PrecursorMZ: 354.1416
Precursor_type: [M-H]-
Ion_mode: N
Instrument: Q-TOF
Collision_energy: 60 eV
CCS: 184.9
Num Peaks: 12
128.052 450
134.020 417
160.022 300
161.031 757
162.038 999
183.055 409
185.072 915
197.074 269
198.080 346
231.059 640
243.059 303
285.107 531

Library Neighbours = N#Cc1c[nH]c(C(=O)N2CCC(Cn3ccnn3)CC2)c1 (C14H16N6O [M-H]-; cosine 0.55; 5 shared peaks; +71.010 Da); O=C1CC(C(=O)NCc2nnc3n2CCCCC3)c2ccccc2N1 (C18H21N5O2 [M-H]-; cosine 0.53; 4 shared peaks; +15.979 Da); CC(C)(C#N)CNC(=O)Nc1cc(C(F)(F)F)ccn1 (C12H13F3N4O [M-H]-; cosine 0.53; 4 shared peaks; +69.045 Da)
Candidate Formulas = C9H21F4N5O5 (+2.8 ppm), C9H22ClF4N7O (-6.1 ppm), C18H21N5OS (+6.2 ppm), C14H21F4N3O3 (-8.5 ppm), C13H21F4N5S (+9.8 ppm); 59 CHNOPSFCl formulas within 10 ppm
Formula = C18H21N5OS
Smiles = Cc1ccc(-c2c[nH]cc2C(=O)N2CCC(Cn3ccnn3)CC2)s1
Name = 1-[4-(5-methylthiophen-2-yl)-1H-pyrrole-3-carbonyl]-4-[(1H-1,2,3-triazol-1-yl)methyl]piperidine
